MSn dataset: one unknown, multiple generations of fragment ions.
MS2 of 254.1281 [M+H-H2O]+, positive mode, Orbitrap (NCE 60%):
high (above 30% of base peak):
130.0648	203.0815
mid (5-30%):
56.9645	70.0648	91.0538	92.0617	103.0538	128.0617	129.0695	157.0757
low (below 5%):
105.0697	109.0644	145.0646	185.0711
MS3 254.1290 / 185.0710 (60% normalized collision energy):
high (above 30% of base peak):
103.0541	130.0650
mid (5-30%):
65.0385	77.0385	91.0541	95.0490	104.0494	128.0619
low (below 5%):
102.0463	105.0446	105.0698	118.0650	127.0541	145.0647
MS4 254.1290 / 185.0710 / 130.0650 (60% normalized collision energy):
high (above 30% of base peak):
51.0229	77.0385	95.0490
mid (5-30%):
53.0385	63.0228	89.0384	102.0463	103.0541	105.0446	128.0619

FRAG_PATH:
C15H16N3O+, minus C4H7N gives C11H9N2O+, minus C2HNO gives C9H8N+
1. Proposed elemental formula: C15H17N3O2
2. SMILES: Cc1ccc(-c2cc(C(=O)NC3(CO)CC3)[nH]n2)cc1
